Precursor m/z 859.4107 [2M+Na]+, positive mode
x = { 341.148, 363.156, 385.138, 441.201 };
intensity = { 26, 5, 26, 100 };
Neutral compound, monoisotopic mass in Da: 418.2104. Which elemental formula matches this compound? C22H30N2O6. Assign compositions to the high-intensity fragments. 385.138 C18H22N2NaO6+, 363.156 C18H23N2O6+, 341.148 C17H22N2NaO4+. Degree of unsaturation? 9. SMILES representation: CC(C)(C)OC(=O)N1CC(OCC(=O)N2CCCC2c2cccc3c2OCCO3)C1. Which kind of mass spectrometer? Bruker timsTOF Pro 2. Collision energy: 40 eV. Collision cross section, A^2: 287.7.
